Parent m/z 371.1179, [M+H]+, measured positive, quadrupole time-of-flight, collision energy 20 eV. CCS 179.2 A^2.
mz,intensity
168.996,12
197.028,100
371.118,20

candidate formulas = C18H18N4O3S (+1.8 ppm), C12H23N2O9P (-9.4 ppm), C15H28Cl2N2S2 (+9.5 ppm); 124 CHNOPSFCl formulas within 10 ppm
formula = C18H18N4O3S
fragments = 197.028 C9H9O3S+; 168.996 C7H5O3S+
smiles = CCS(=O)(=O)c1ccccc1C(=O)Nc1cccc(-c2n[nH]c(C)n2)c1
